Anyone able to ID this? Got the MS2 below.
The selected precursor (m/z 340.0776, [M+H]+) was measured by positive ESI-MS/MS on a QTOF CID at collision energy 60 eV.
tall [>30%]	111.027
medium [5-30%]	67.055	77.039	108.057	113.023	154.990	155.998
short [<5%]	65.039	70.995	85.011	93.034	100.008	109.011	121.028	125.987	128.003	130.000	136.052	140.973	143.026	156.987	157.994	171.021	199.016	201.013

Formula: C16H18ClNO3S. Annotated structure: COc1cc(C(=O)N(C)Cc2sccc2C)cc(Cl)c1OC.
